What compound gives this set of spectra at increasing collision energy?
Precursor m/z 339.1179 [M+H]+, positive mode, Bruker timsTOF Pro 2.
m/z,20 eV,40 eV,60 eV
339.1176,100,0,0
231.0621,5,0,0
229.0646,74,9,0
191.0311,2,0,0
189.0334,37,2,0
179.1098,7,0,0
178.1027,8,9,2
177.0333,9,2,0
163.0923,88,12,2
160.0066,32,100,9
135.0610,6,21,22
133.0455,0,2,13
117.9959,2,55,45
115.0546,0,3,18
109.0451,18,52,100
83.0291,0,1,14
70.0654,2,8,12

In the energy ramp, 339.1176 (C16H20FN2O3S+) starts as the base peak and 109.0451 (C7H6F+) ends as it.
fragments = 229.0646 C9H13N2O3S+; 163.0923 C11H12F+; 160.0066 C5H6NO3S+; 135.0610 C9H8F+; 133.0455 C9H6F+; 117.9959 C3H4NO2S+; 115.0546 C9H7+; 109.0451 C7H6F+
formula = C16H19FN2O3S
smiles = c1(F)cccc(CC2CCCN2S(=O)(=O)c2c(C)noc2C)c1
name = 4-({2-[(3-fluorophenyl)methyl]pyrrolidin-1-yl}sulfonyl)-3,5-dimethyl-1,2-oxazole
